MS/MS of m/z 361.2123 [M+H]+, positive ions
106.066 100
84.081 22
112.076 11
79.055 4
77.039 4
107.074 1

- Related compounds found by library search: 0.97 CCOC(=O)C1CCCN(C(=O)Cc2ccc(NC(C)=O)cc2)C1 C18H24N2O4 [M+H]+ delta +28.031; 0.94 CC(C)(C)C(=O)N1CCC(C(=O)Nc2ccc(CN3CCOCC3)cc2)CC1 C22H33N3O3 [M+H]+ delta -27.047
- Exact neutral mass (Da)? 360.2049
- Possible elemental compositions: C20H28N2O4 (+0.3 ppm), C15H29ClN6O2 (+2.7 ppm), C18H25FN6O (-6.6 ppm); 40 CHNOPSFCl formulas within 10 ppm
- State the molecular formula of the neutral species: C20H28N2O4
- Determine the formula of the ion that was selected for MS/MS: C20H29N2O4+
- For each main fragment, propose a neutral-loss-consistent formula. 112.076 C6H10NO+, 106.066 C7H8N+, 84.081 C5H10N+, 79.055 C6H7+, 77.039 C6H5+
- What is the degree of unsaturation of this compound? 8
- Substructures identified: carboxylic acid; amide; benzene ring; piperidine
- Structure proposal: N1(C(=O)Cc2ccc(NC(=O)CC(C)(C)C)cc2)CCCC(C(=O)O)C1
- MS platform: Bruker timsTOF Pro 2
- Which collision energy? 60 eV
- Collision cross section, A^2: 192.4
